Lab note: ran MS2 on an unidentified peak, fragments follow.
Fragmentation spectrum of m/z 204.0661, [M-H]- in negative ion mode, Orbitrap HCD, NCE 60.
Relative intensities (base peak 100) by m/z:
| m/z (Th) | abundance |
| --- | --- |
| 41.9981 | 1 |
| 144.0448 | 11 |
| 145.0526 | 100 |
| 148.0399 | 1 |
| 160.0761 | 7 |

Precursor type [M-H]-; M(neutral) = 204.0661 + 1.0073 = 205.0734 Da.
Formula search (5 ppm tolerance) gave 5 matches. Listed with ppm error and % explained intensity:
C6H12ClN5O +1.7 ppm, 94%
C5H12N5O2P +2.5 ppm, 94%
C11H11NO3 -2.5 ppm, 100%
C6H12ClN5O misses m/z 160.0761; C11H11NO3 gets it as C10H10NO-.
Most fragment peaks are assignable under C11H11NO3, so it is kept (-2.5 ppm, RDBE 7).
Can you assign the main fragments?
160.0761 C10H10NO-, loss of carbon dioxide (CO2)
145.0526 C9H7NO-, loss of C2H3O2
144.0448 C9H6NO-, loss of C2H4O2
Interpreted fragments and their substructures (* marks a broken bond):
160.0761 *c1ccc2c(c1)NC(=O)C2(C)C
Output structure CC1(C)C(=O)Nc2cc(C(=O)O)ccc21, formula C11H11NO3.
